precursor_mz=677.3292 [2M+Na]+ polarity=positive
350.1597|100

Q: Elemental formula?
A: C17H21N5O2
Q: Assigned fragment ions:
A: 350.1597 C17H21N5NaO2+
Q: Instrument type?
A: Bruker timsTOF Pro 2
Q: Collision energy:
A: 20 eV
Q: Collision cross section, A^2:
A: 243.1
